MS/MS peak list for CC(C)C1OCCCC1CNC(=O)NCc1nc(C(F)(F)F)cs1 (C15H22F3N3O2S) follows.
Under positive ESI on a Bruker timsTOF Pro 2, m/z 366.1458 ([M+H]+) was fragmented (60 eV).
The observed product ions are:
high, >30% at m/z 165.9938.
mid, 5-30% at m/z 153.9940 133.9876 122.0219.
low, <5% at m/z 81.0713 96.0063.
Collision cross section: 176.8
